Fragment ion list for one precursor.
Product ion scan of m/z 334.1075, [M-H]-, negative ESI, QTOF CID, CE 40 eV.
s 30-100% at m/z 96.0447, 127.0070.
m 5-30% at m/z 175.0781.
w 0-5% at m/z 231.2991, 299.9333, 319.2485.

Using [M-H]-, the arithmetic 334.1075 + 1.0073 gives 335.1148 Da for M.
Mass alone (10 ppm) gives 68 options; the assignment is C15H18ClN5O2, error -0.4 ppm, RDBE 9.
Fragment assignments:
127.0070 C5H4ClN2-, loss of C10H13N3O2
96.0447 C5H6NO-, loss of C10H11ClN4O
Confirmed: Cn1cc(C2(C)CN(C(=O)Nc3cncc(Cl)c3)CCO2)cn1 (C15H18ClN5O2).
